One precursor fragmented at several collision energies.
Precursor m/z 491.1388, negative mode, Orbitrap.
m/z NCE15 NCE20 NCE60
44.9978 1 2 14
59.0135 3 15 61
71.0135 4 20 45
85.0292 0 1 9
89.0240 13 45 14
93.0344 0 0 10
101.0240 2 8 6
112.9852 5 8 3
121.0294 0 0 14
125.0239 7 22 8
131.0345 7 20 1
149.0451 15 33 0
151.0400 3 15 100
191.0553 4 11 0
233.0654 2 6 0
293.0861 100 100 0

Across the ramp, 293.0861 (C11H17O9-) is the base peak at the low end and 151.0400 (C8H7O3-) at the high end.
{"adduct": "[M+HCOO]-", "fragments": "293.0861 C11H17O9-, 191.0553 C7H11O6-, 151.0400 C8H7O3-, 149.0451 C5H9O5-, 131.0345 C5H7O4-, 125.0239 C6H5O3-, 121.0294 C7H5O2-, 89.0240 C3H5O3-", "formula": "C19H26O12", "class": "Carbohydrates and carbohydrate conjugates", "name": "Gaultherin", "smiles": "COC(=O)c1ccccc1OC1OC(COC2OCC(O)C(O)C2O)C(O)C(O)C1O", "reported_from": "Paeonia tenuifolia, Paeonia anomala, Gaultheria pyroloides, Gaultheria pyrolifolia and others"}
